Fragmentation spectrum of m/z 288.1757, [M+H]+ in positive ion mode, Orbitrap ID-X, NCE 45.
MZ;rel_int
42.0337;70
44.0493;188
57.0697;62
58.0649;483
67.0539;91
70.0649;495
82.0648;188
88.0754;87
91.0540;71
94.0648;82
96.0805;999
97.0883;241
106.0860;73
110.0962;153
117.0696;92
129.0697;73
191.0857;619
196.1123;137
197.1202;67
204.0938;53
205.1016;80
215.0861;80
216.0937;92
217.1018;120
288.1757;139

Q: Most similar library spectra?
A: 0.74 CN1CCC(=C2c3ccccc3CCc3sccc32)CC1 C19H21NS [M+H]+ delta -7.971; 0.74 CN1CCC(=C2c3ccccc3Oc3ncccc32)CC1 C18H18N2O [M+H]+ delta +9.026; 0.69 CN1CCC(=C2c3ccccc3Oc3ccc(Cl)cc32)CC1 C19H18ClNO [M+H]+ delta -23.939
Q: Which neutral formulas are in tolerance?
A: C18H22FNO (-0.4 ppm), C21H21N (+3.6 ppm), C11H19F2N7 (+5.0 ppm); 7 CHNOPSFCl formulas within 5 ppm
Q: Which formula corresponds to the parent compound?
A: C21H21N
Q: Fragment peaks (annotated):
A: 191.0857 C15H11+, 110.0962 C7H12N+, 97.0883 C6H11N+, 96.0805 C6H10N+, 82.0648 C5H8N+, 70.0649 C4H8N+, 58.0649 C3H8N+, 44.0493 C2H6N+
Q: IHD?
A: 12
Q: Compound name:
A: Cyproheptadine
Q: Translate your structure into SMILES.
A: CN1CCC(=C2c3ccccc3C=Cc3ccccc32)CC1
